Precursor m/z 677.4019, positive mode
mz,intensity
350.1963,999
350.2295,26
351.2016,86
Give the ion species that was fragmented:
[2M+Na]+
State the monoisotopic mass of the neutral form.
327.2059
Elemental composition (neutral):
C18H25N5O
MS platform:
Bruker timsTOF Pro 2
CE:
40 eV
Collision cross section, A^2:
273.3
